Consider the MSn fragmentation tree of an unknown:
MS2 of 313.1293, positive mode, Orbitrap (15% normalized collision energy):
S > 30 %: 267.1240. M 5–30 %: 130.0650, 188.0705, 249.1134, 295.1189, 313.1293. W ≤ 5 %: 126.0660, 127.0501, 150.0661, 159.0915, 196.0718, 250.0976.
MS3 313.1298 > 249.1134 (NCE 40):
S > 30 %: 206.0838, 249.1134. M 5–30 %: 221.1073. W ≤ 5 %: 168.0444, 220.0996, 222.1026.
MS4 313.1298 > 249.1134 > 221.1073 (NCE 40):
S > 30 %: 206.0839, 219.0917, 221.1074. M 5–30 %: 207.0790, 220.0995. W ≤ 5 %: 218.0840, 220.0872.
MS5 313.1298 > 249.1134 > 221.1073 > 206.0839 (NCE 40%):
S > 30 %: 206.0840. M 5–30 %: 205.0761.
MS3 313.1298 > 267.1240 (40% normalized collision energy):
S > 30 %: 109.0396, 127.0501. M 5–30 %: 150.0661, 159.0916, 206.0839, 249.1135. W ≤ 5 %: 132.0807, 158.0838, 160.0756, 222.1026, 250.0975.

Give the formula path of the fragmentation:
C16H17N4O3+ -(CH4O3)-> C15H13N4+ -(N2)-> C15H13N2+ -(CH3)-> C14H10N2+
C16H17N4O3+ -(CH2O2)-> C15H15N4O+
Adduct	[M+H]+
Formula	C16H16N4O3
Smiles	Cc1cc(C(=O)NC(Cc2c[nH]c3ccccc23)C(=O)O)n[nH]1
